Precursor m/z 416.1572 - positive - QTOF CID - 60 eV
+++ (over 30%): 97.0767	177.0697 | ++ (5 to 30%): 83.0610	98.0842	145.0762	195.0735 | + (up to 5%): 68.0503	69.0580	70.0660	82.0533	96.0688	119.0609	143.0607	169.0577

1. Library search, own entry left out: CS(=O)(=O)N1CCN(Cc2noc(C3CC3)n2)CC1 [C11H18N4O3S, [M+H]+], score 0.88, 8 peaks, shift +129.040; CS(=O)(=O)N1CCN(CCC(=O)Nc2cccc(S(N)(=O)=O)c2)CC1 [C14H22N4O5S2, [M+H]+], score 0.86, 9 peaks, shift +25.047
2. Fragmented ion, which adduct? [M+H]+
3. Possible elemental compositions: C17H23F2N5O3S (+2.3 ppm), C11H23ClF5N7O2 (-5.5 ppm), C10H24F3N5O9 (-6.5 ppm); 145 CHNOPSFCl formulas within 10 ppm
4. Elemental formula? C17H23F2N5O3S
5. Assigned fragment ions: 145.0762 C9H9N2+, 98.0842 C5H10N2+, 97.0767 C5H9N2+
6. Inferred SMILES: C(=O)(CN1CCN(S(C)(=O)=O)CC1)NC(C)c1nc2ccccc2n1C(F)F
7. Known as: N-{1-[1-(difluoromethyl)-1H-1,3-benzodiazol-2-yl]ethyl}-2-(4-methanesulfonylpiperazin-1-yl)acetamide
